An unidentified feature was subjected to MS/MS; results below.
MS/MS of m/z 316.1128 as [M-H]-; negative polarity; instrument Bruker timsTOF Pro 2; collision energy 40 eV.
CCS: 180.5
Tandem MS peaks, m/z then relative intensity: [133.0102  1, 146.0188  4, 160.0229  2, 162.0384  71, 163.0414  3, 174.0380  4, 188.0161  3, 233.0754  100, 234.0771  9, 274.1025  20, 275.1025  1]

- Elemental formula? C16H19N3O2S
- What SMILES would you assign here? c1(CNC(=O)CN(C)C(C)=O)cccc(-c2csc(C)n2)c1
